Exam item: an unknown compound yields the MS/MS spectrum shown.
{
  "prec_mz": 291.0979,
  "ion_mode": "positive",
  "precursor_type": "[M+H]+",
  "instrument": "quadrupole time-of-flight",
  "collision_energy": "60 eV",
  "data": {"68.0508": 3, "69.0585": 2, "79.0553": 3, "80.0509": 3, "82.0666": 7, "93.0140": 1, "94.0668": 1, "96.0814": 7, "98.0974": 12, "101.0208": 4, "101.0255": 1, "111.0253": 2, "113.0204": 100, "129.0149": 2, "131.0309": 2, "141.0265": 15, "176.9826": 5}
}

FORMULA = C12H16F2N2O2S
SMILES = c1(S(=O)(=O)NCCC2CCNC2)cc(F)ccc1F
